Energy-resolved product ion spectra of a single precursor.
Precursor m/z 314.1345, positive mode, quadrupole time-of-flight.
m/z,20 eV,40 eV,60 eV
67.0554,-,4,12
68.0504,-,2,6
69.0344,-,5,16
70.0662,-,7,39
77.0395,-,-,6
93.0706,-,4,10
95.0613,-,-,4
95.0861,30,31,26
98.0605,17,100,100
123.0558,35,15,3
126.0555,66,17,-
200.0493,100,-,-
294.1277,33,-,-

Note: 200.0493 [C7H10N3O2S+] is the top peak at low CE, replaced by 98.0605 [C5H8NO+] once the energy is high.
ADDUCT: [M+H]+
FRAGMENTS: 294.1277 C14H20N3O2S+, 200.0493 C7H10N3O2S+, 123.0558 C6H7N2O+, 98.0605 C5H8NO+, 95.0861 C7H11+, 70.0662 C4H8N+, 69.0344 C4H5O+, 67.0554 C5H7+
FORMULA: C14H20FN3O2S
SMILES: O=C1CCCN1Cc1nnc(SCC2(F)CCCCC2)o1
